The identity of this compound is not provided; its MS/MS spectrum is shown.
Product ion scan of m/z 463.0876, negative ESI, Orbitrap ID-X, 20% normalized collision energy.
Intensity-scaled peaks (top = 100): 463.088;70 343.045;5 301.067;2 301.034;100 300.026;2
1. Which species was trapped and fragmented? [M-H]-
2. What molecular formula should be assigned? C21H20O12
3. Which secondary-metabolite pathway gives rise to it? Shikimates and Phenylpropanoids / Flavonoids / Flavonols
4. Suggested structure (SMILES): O(c1cc(O)c2c(=O)c(O)c(-c3ccc(O)c(O)c3)oc2c1)C1OC(CO)C(O)C(O)C1O
5. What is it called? Quercimeritrin
